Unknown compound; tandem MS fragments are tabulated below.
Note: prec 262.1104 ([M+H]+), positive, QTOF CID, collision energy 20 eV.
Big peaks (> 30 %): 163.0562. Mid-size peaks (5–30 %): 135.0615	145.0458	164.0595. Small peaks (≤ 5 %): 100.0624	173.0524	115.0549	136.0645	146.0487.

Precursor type [M+H]+; M(neutral) = 262.1104 - 1.0073 = 261.1031 Da.
Exam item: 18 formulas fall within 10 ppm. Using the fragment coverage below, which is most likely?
C12H12FN5O +2.1 ppm, 100%
C9H13F2N5O2 -2.3 ppm, 99%
C7H15N7O2S +8.9 ppm, 94%
Although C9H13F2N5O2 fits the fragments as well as C12H12FN5O does, the formula is C12H12FN5O (+2.1 ppm, RDBE 9).
Peak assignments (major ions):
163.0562 C10H8FO+, loss of C2H5N5
145.0458 C10H6F+, loss of C2H7N5O
135.0615 C9H8F+, loss of C3H5N5O
Fragment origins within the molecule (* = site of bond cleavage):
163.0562 *C(=O)C1CC1c1ccc(F)cc1
135.0615 *C1CC1c1ccc(F)cc1
We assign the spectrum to (1R,2R)-2-(4-fluorophenyl)-N-[(1H-1,2,3,4-tetrazol-5-yl)methyl]cyclopropane-1-carboxamide, formula C12H12FN5O, SMILES O=C(NCc1nnn[nH]1)C1CC1c1ccc(F)cc1.
